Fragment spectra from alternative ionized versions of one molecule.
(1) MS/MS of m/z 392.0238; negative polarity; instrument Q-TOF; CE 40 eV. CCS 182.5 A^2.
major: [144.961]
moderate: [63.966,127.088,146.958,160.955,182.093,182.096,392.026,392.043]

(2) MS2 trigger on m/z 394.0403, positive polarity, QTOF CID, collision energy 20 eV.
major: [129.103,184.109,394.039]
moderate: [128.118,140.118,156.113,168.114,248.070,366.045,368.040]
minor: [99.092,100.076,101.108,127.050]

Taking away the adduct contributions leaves 393.0311 from 392.0238 as [M-H]-; 393.0330 from 394.0403 as [M+H]+.
Q: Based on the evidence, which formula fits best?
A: C14H17Cl2N3O4S
Q: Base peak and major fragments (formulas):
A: from the [M+H]+ precursor, 366.045 C13H18Cl2N3O3S+, 248.070 C8H14N3O4S+, 184.109 C8H14N3O2+, 140.118 C7H14N3+, 129.103 C6H13N2O+
Q: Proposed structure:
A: C(NS(=O)(=O)c1c(Cl)cccc1Cl)C(=O)N1CCCN(C)C(=O)C1
